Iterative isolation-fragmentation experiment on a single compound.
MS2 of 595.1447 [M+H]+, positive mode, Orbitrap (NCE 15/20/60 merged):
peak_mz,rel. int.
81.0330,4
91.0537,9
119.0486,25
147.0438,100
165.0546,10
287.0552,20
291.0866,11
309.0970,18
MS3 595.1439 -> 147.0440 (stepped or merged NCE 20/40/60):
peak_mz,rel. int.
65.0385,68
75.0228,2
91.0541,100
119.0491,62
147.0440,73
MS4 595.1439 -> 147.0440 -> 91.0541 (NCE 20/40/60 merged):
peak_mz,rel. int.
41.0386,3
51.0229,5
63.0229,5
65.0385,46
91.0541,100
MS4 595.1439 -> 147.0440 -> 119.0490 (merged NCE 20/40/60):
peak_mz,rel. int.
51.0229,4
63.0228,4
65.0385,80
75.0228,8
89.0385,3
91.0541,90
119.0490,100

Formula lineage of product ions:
C30H27O13+ -(C21H20O11)-> C9H7O2+ -(C2O2)-> C7H7+
C30H27O13+ -(C21H20O11)-> C9H7O2+ -(CO)-> C8H7O+
Identify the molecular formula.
C30H26O13
Name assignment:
Tiliroside
Which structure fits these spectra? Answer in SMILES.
OC1C(Oc2c(-c3ccc(O)cc3)oc3cc(O)cc(O)c3c2=O)OC(COC(=O)C=Cc2ccc(O)cc2)C(O)C1O
